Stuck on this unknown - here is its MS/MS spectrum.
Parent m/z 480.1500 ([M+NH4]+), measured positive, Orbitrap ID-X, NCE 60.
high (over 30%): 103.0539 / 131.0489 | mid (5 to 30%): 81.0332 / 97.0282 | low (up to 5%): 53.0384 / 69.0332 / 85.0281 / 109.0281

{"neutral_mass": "462.1162", "precursor_ion": "C22H26NO11+", "fragments": "131.0489 C9H7O+; 103.0539 C8H7+; 81.0332 C5H5O+", "formula": "C22H22O11", "rdbe": "12", "class": "Tannins", "groups": "ester; phenol; alcohol; glycoside; benzene ring", "name": "1-O-Galloyl-6-O-cinnamoylglucose", "smiles": "O=C(C=Cc1ccccc1)OCC1OC(OC(=O)c2cc(O)c(O)c(O)c2)C(O)C(O)C1O"}
